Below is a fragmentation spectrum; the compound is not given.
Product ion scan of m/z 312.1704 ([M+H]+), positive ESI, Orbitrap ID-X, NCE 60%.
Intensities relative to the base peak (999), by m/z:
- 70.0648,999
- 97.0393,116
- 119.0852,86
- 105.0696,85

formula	C18H21N3O2
smiles	c1(CCC(=O)N2CCC(Oc3ncccn3)C2)cccc(C)c1
